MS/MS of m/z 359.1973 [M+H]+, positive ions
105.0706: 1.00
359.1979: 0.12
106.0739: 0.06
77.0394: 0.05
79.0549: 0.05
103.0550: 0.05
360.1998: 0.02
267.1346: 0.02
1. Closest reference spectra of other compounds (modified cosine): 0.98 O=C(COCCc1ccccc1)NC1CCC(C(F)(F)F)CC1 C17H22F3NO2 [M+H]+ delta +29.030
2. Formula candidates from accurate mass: C14H32Cl2N4O2 (-0.6 ppm), C20H26N2O4 (+2.1 ppm), C25H26O2 (-9.1 ppm); 54 CHNOPSFCl formulas within 10 ppm
3. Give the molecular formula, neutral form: C20H26N2O4
4. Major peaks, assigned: 105.0706 C8H9+; 79.0549 C6H7+; 77.0394 C6H5+
5. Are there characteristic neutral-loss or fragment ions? 77.0394 = phenyl
6. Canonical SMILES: C1(C(=O)NC2CCC(C(=O)O)CC2)CC(=O)N(Cc2ccc(C)cc2)C1
7. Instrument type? Bruker timsTOF Pro 2
8. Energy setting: 20/40/60 eV combined
9. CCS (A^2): 195.1
